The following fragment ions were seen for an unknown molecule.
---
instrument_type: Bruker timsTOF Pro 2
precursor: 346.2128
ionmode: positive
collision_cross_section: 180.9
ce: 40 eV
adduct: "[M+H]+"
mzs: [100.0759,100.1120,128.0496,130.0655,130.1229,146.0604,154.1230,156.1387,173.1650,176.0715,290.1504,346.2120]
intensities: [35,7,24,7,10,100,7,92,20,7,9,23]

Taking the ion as [M+H]+, the neutral mass is 346.2128 - 1.0073 = 345.2055 Da.
10 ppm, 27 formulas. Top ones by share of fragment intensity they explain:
C10H29FN7O3P +0.5 ppm, 90%
C19H27N3O3 +0.8 ppm, 100%
C15H23N9O +8.6 ppm, 95%
Result: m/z 176.0715 explained (C10H10NO2+, C19H27N3O3); not explained (C15H23N9O).
Most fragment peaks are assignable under C19H27N3O3, so it is kept (+0.8 ppm, RDBE 8).
Fragment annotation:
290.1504 C15H20N3O3+, loss of butene (C4H8)
173.1650 C9H21N2O+, loss of C10H7NO2
156.1387 C9H18NO+, loss of C10H10N2O2
146.0604 C9H8NO+, loss of C10H20N2O2
130.1229 C7H16NO+, loss of C12H12N2O2
128.0496 C9H6N+, loss of C10H22N2O3
100.0759 C5H10NO+, loss of C14H18N2O2; methylene-morpholinium
Which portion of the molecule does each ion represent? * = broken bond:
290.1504 *N1CCOC(CNC(=O)C2CC(=O)Nc3ccccc32)C1
173.1650 *NCC1CN(CC(C)C)CCO1
156.1387 *CC1CN(CC(C)C)CCO1
146.0604 *C1CC(=O)Nc2ccccc21
Our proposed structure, CC(C)CN1CCOC(CNC(=O)C2CC(=O)Nc3ccccc32)C1, matches the formula C19H27N3O3.
